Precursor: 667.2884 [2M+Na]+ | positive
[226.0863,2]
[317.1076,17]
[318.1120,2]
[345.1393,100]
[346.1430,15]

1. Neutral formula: C17H20F2N2O2
2. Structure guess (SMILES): O=C1NCCCC1CNC(=O)C1(c2ccc(F)cc2F)CCC1
3. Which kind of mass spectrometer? Bruker timsTOF Pro 2
4. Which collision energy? 60 eV
5. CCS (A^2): 248.3
